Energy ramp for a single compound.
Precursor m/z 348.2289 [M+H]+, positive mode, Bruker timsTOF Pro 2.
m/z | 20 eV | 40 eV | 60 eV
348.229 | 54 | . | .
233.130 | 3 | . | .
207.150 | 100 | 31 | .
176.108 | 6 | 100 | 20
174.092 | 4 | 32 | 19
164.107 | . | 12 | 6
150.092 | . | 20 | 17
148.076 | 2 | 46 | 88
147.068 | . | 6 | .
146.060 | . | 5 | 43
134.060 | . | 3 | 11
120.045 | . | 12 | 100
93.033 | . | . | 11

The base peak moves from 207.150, C12H19N2O+, at the lowest energy to 120.045, C7H6NO+, at the highest.
Q: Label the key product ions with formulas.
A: 207.150 C12H19N2O+; 176.108 C11H14NO+; 174.092 C11H12NO+; 164.107 C10H14NO+; 150.092 C9H12NO+; 148.076 C9H10NO+; 146.060 C9H8NO+; 134.060 C8H8NO+
Q: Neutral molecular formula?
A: C19H29N3O3
Q: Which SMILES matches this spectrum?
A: CCN1CC(CN(C)C(=O)NC2CCC(O)CC2)Oc2ccccc21
